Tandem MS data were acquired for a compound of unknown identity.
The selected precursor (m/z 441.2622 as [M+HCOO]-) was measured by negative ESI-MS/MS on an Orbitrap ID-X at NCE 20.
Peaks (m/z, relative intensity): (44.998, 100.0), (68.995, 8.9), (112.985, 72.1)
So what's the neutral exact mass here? 396.2638
Proposed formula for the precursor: C23H33N6O3-
Give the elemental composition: C22H32N6O
What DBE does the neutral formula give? 10
Functional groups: amide; pyridine; piperidine; pyrimidine
Structure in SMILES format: CCNc1cc(N2CCCC(CCC(=O)N(C)CCc3ccccn3)C2)ncn1
Which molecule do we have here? 3-{1-[6-(ETHYLAMINO)PYRIMIDIN-4-YL]PIPERIDIN-3-YL}-N-METHYL-N-[2-(PYRIDIN-2-YL)ETHYL]PROPANAMIDE
